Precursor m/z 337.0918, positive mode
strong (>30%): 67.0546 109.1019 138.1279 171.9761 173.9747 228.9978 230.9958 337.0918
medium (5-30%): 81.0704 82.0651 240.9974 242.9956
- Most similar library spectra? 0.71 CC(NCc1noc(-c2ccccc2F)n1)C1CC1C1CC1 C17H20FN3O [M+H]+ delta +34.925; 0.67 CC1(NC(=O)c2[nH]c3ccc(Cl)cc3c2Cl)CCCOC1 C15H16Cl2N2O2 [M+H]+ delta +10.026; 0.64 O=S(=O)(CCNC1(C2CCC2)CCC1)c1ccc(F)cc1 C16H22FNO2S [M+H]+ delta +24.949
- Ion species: [M+H]+
- Deduce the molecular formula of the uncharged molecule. C16H21BrN2O
- Assigned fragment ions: 240.9974 C9H10BrN2O+; 228.9978 C8H10BrN2O+; 171.9761 C6H7BrN+; 138.1279 C9H16N+; 109.1019 C8H13+; 82.0651 C5H8N+; 81.0704 C6H9+; 67.0546 C5H7+
- 2D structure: CC(NCC(=O)Nc1cccc(Br)c1)C1CC1C1CC1
- Which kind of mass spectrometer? Bruker timsTOF Pro 2
- Collision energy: 20 eV
- CCS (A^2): 177.3
